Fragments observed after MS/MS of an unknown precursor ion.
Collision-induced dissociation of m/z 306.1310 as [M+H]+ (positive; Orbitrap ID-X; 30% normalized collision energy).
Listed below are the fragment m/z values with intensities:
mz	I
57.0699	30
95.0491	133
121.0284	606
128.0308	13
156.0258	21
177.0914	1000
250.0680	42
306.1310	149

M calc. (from [M+H]+): 306.1310 - 1.0073 = 305.1237 Da
At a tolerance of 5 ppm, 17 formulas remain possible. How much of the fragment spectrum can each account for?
C12H15N7O3 +0.3 ppm, 98%
C14H18F3NO3 -0.5 ppm, 98%
C17H17F2NO2 +3.2 ppm, 100%
Formula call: C17H17F2NO2 | +3.2 ppm | RDBE 9
Annotated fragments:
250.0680 C13H10F2NO2+, loss of butene (C4H8)
177.0914 C11H13O2+, loss of C6H5F2N
121.0284 C7H5O2+, loss of C10H13F2N
95.0491 C6H7O+, loss of C11H11F2NO
57.0699 C4H9+, loss of C13H9F2NO2; butyl cation
Explained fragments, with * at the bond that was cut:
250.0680 *Oc1ccc(C(=O)Nc2ccc(F)cc2F)cc1
177.0914 *C(=O)c1ccc(OCCCC)cc1
121.0284 *Oc1ccc(C(*)=O)cc1
95.0491 *Oc1ccc(*)cc1
How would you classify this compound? Anilides
The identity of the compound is CCCCOc1ccc(C(=O)Nc2ccc(F)cc2F)cc1, formula C17H17F2NO2.
